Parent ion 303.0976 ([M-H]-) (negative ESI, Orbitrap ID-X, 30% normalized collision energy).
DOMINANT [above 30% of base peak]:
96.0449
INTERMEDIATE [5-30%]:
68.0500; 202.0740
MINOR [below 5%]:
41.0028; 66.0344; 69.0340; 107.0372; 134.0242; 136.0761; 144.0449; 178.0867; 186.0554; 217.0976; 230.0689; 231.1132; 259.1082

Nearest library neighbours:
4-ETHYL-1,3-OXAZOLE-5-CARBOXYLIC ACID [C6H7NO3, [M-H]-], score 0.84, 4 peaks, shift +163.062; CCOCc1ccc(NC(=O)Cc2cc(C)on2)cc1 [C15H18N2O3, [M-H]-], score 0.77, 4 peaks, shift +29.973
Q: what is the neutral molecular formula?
C15H16N2O5
Product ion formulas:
96.0449 C5H6NO-, 68.0500 C4H6N-, 66.0344 C4H4N-
Single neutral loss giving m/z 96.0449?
C10H9NO4
Structure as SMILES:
CCOc1ccc(NC(=O)CCc2ocnc2C(=O)O)cc1
